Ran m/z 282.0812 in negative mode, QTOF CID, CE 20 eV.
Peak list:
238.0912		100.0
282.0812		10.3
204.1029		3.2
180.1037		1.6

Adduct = [M-H]-
Formula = C13H17NO4S
Precursor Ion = C13H16NO4S-
Fragments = 238.0912 C12H16NO2S-
Neutral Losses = CO2 (carbon dioxide) to 238.0912
Smiles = c1c(C(=O)O)csc1NC(=O)C1OCCC1C(C)C
Name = rac-5-[(2R,3R)-3-(propan-2-yl)oxolane-2-amido]thiophene-3-carboxylic acid
